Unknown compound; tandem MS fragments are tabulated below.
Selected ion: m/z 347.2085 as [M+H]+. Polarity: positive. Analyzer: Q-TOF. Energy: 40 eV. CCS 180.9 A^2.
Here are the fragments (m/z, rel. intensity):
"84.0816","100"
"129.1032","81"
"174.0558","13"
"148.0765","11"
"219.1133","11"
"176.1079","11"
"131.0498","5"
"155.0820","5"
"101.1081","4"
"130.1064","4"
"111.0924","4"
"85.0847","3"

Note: [M+H]+ assumed; M = 347.2085 - 1.0073 = 346.2012 Da.
28 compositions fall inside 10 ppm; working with C18H26N4O3 (+2.1 ppm; RDBE 8).
Fragment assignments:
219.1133 C12H15N2O2+, loss of C6H12N2O
176.1079 C11H14NO+, loss of C7H13N3O2
174.0558 C10H8NO2+, loss of C8H19N3O
148.0765 C9H10NO+, loss of C9H17N3O2
131.0498 C9H7O+, loss of C9H20N4O2
129.1032 C6H13N2O+, loss of C12H14N2O2
84.0816 C5H10N+, loss of C13H17N3O3
Cleavage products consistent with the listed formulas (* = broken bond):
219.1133 *C(=O)NCCc1cccc(C(=O)N(C)C)c1
176.1079 *CCc1cccc(C(=O)N(C)C)c1
174.0558 *C(=O)NCCc1cccc(C(*)=O)c1
148.0765 *c1cccc(C(=O)N(C)C)c1
Note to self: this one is CN(C)C(=O)c1cccc(CCNC(=O)NC2CCCCNC2=O)c1, C18H26N4O3.
